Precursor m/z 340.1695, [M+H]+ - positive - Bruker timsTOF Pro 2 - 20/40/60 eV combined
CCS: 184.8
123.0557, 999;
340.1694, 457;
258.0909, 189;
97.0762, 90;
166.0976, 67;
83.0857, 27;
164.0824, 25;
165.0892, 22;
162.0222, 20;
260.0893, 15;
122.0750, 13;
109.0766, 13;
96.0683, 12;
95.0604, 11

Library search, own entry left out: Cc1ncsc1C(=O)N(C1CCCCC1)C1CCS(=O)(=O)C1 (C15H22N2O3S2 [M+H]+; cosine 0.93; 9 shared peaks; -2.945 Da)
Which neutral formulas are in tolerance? C14H19F2N7O (+0.9 ppm), C16H25N3O3S (+1.7 ppm), C9H19F6N7 (+4.7 ppm), C13H29N3O3S2 (-8.3 ppm); 41 CHNOPSFCl formulas within 10 ppm
Provide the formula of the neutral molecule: C16H25N3O3S
Assigned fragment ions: 258.0909 C10H16N3O3S+; 123.0557 C6H7N2O+; 97.0762 C5H9N2+
Structure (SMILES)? C(=O)(c1cc(C)nn1C)N(C1CCCCC1)C1CCS(=O)(=O)C1
